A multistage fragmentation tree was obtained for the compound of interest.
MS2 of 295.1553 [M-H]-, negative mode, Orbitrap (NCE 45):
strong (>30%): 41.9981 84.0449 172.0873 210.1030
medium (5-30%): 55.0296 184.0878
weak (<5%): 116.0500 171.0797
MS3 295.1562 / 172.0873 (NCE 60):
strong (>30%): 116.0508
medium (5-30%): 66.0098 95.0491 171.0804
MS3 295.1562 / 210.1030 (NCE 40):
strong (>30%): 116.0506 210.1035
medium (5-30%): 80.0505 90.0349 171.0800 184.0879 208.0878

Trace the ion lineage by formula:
C17H19N4O-, minus C7H9NO gives C10H10N3-
C17H19N4O-, minus C4H7NO gives C13H12N3-
1. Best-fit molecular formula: C17H20N4O
2. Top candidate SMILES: O=C(NC1CCc2nnc(Cc3ccccc3)n2C1)C1CC1
